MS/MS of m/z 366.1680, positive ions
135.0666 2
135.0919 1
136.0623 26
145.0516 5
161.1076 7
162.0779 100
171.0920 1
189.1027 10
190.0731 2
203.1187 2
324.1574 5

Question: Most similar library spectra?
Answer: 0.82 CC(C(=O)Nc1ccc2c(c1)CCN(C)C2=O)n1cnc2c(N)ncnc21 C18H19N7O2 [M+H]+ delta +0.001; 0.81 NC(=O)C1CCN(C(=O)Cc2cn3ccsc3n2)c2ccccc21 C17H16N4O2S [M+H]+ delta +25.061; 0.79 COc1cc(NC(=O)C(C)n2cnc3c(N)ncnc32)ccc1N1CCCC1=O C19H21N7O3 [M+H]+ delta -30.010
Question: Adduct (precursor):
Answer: [M+H]+
Question: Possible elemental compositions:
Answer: C18H19N7O2 (+1.9 ppm), C12H24ClN7O4 (+7.9 ppm), C10H20FN9O5 (+9.8 ppm); 69 CHNOPSFCl formulas within 10 ppm
Question: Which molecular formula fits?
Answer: C18H19N7O2
Question: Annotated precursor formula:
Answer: C18H20N7O2+
Question: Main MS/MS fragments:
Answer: 189.1027 C11H13N2O+, 162.0779 C7H8N5+, 136.0623 C5H6N5+
Question: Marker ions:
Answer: 136.0623 = protonated adenine
Question: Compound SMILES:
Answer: CC(=O)N1CCc2c(NC(=O)C(C)n3cnc4c(N)ncnc43)cccc21
Question: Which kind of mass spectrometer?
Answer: Bruker timsTOF Pro 2
Question: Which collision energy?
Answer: 40 eV
Question: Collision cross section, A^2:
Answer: 189.7
